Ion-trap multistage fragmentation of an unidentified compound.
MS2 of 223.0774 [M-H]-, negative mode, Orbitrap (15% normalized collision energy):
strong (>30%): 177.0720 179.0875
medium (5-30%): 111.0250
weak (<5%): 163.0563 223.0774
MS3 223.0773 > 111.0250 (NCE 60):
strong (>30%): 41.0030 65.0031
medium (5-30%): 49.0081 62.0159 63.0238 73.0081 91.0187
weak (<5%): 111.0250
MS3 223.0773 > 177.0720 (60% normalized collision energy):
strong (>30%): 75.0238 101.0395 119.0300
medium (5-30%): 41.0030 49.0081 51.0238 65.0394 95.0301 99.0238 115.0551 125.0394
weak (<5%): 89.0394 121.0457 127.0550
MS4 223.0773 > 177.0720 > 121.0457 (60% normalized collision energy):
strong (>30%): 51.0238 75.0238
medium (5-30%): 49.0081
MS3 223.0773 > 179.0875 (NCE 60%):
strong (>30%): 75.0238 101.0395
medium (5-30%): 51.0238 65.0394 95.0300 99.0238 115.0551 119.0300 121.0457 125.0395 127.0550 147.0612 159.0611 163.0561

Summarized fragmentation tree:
C12H12FO3- -(CH2O2)-> C11H10FO- -(C3H4O)-> C8H6F-
C12H12FO3- -(CO2)-> C11H12FO-
Give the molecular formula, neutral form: C12H13FO3
Q: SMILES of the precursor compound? O=C(O)C1(c2cccc(F)c2)CCOCC1
